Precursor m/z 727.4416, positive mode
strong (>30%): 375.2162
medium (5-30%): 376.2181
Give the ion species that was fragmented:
[2M+Na]+
Neutral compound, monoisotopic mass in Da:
352.2263
Deduce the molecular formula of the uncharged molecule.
C21H28N4O
Precursor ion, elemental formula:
C42H56N8NaO2+
Fragmentation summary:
375.2162 C21H28N4NaO+
Instrument:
Bruker timsTOF Pro 2
CE:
60 eV
CCS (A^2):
263.7
